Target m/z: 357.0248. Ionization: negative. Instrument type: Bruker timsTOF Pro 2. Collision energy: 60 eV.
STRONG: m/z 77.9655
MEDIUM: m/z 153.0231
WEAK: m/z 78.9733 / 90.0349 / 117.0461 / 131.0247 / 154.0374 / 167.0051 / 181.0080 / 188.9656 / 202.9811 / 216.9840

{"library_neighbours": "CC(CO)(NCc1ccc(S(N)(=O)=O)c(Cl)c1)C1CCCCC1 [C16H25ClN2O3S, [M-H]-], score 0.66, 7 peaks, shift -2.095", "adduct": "[M-H]-", "formula": "C15H16Cl2N2O2S", "precursor_ion": "C15H15Cl2N2O2S-", "fragments": "216.9840 C7H6ClN2O2S-, 77.9655 NO2S-", "smiles": "CC(NCc1ccc(S(N)(=O)=O)c(Cl)c1)c1cccc(Cl)c1"}
